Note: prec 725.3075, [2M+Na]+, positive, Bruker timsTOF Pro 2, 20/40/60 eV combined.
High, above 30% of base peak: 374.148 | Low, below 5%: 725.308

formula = C20H21N3O3
precursor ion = C40H42N6NaO6+
